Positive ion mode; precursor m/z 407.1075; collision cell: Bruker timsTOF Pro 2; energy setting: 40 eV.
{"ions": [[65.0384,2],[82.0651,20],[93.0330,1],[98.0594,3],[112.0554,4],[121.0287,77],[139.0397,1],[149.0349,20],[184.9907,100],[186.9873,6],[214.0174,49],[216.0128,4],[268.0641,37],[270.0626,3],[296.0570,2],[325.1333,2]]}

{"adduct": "[M+H]+", "formula": "C19H19FN2O5S", "name": "4-({4-[(4-fluorophenyl)carbamoyl]piperidin-1-yl}sulfonyl)benzoic acid", "smiles": "O=C(O)c1ccc(S(=O)(=O)N2CCC(C(=O)Nc3ccc(F)cc3)CC2)cc1"}
